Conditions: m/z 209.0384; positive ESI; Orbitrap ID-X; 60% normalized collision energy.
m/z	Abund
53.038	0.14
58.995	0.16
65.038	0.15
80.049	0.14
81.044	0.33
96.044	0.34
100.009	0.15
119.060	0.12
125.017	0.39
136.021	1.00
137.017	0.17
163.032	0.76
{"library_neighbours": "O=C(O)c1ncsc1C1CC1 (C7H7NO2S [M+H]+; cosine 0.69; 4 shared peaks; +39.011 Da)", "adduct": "[M+H]+", "formula": "C9H8N2O2S", "precursor_ion": "C9H9N2O2S+", "fragments": "163.032 C8H7N2S+, 137.017 C6H5N2S+, 125.017 C5H5N2S+", "groups": "carboxylic acid; imidazole; thiazole", "smiles": "O=C(O)c1c(C2CC2)nc2sccn12"}
